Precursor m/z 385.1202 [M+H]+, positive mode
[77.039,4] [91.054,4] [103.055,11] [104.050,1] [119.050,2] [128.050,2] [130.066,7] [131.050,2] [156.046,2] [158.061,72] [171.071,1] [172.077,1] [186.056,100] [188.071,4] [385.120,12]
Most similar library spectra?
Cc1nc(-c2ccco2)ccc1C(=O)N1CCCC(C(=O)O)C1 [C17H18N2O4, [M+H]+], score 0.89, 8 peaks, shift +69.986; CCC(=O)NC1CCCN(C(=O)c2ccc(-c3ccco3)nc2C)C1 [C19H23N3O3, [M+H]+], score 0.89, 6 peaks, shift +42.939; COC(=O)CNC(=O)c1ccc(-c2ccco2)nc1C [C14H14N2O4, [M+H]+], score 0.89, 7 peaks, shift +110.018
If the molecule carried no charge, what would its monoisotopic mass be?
384.1121
Which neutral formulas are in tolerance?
C12H19ClF2N6O4 (+1.3 ppm), C20H17FN2O5 (+2.0 ppm), C12H21F5N2O4S (-3.4 ppm), C17H21FN2O5S (-6.8 ppm); 160 CHNOPSFCl formulas within 10 ppm
Which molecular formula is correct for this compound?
C20H17FN2O5
Precursor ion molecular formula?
C20H18FN2O5+
Assign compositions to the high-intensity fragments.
186.056 C8H9FNO3+, 158.061 C10H8NO+, 103.055 C8H7+
Any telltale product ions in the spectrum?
91.054 = benzyl/tropylium
Calculate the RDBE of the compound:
13
Structure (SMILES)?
COc1cc(OC)c(NC(=O)c2cc(-c3ccc4c(c3)CCO4)no2)cc1F
Chemical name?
3-(2,3-dihydro-1-benzofuran-5-yl)-N-(5-fluoro-2,4-dimethoxyphenyl)-1,2-oxazole-5-carboxamide
Which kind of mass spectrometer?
Bruker timsTOF Pro 2
CE:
stepped 20/40/60 eV
CCS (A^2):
196.5
